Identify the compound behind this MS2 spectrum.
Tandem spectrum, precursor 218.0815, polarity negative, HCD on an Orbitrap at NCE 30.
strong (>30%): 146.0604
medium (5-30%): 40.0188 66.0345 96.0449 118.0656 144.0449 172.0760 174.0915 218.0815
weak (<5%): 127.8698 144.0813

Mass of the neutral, [M-H]- basis: 218.0815 + 1.0073 = 219.0888 Da
We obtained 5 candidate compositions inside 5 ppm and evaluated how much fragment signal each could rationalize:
C7H14ClN5O +0.4 ppm, 15%
C6H14N5O2P +1.2 ppm, 78%
C12H13NO3 -3.5 ppm, 98%
Note: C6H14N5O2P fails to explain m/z 118.0656, but C12H13NO3 accounts for it as C8H8N-.
Fragment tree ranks C12H13NO3 first (-3.5 ppm, RDBE 7).
Key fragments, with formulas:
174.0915 C11H12NO-, loss of carbon dioxide (CO2)
172.0760 C11H10NO-, loss of formic acid (or H2O + CO) (CH2O2)
146.0604 C9H8NO-, loss of C3H4O2
144.0449 C9H6NO-, loss of C3H6O2
118.0656 C8H8N-, loss of C4H4O3
96.0449 C5H6NO-, loss of C7H6O2
40.0188 C2H2N-, loss of C10H10O3
So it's C(=O)(O)C1CCCN1C(=O)c1ccccc1, which fits C12H13NO3.
